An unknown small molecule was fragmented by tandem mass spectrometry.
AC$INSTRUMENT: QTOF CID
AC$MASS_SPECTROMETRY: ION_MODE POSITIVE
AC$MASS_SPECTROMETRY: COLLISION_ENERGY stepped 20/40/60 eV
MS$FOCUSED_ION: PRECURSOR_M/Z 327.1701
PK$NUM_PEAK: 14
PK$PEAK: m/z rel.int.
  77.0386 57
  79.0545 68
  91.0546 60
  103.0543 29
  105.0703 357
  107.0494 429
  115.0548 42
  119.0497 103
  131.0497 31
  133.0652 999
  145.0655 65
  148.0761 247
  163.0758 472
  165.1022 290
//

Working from [M+H]+: M = 327.1701 - 1.0073 = 326.1628 Da.
Even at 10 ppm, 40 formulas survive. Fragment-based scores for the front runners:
C19H22N2O3 -0.7 ppm, 100%
C14H23ClN6O +2.0 ppm, 100%
C13H23N6O2P +2.5 ppm, 100%
C12H22N8OS -2.8 ppm, 100%
C12H19FN8O2 +4.1 ppm, 100%
Result: C19H22N2O3 (-0.7 ppm, RDBE 10). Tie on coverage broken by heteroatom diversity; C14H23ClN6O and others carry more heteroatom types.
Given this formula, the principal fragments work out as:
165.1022 C9H13N2O+, loss of C10H10O2
163.0758 C10H11O2+, loss of C9H12N2O
133.0652 C9H9O+, loss of C10H14N2O2
107.0494 C7H7O+, loss of C12H16N2O2
105.0703 C8H9+, loss of C11H14N2O3
All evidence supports C19H22N2O3 with the connectivity CNC(=O)c1cccc(CNC2c3ccccc3OCC2CO)c1.
